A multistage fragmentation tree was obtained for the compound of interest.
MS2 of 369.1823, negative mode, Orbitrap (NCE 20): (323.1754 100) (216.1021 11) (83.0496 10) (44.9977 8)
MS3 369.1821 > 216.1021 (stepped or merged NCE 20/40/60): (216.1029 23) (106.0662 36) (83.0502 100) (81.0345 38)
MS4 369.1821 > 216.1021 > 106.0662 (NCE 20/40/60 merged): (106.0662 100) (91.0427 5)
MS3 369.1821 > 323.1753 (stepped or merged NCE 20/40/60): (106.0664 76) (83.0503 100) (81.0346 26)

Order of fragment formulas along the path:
C21H25N2O4- -(C8H11NO2)-> C13H14NO2- -(C6H6O2)-> C7H8N-
C21H25N2O4- -(CH2O2)-> C20H23N2O2-
Adduct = [M+HCOO]-
Formula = C20H24N2O2
Smiles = Cc1cccc(NC(=O)CCCCC(=O)Nc2cccc(C)c2)c1
